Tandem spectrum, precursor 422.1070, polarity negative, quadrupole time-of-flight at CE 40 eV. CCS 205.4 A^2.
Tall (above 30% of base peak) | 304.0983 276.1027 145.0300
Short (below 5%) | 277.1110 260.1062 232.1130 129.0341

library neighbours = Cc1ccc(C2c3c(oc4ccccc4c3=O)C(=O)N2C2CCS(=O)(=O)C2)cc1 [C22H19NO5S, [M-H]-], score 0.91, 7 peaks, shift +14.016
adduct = [M-H]-
formula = C23H21NO5S
fragments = 304.0983 C19H14NO3-; 276.1027 C18H14NO2-; 145.0300 C9H5O2-
smiles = CCc1ccc(C2c3c(oc4ccccc4c3=O)C(=O)N2C2CCS(=O)(=O)C2)cc1
